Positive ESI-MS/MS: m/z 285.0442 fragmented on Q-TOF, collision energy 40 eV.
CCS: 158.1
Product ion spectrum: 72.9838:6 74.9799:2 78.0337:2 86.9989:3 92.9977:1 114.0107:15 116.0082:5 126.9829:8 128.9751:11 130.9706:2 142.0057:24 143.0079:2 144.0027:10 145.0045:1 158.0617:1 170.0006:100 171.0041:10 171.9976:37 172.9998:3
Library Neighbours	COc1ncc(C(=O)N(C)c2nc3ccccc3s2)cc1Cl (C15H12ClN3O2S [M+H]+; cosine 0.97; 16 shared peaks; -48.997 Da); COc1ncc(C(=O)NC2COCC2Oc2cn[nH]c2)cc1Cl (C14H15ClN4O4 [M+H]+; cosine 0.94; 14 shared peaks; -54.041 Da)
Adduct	[M+H-NH3]+
Formula	C12H13ClFN3O3
Smiles	COc1ncc(C(=O)N2CC(F)CC2C(N)=O)cc1Cl
